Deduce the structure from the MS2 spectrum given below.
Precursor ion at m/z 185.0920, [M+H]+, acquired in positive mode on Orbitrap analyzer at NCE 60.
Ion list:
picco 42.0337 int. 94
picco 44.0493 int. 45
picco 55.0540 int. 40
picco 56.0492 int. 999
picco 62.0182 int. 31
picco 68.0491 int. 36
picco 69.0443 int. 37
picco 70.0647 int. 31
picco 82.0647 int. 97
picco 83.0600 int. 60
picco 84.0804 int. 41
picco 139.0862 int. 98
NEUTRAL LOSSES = CH2O2 (formic acid (or H2O + CO)) to 139.0862
FORMULA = C8H12N2O3
RDBE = 4
GROUPS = carboxylic acid; urea
SMILES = O=C(O)CN1CCN(C2CC2)C1=O
